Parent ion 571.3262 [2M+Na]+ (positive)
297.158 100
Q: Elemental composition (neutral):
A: C16H22N2O2
Q: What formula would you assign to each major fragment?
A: 297.158 C16H22N2NaO2+
Q: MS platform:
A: Bruker timsTOF Pro 2
Q: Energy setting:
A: 20/40/60 eV combined
Q: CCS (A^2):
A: 240.7
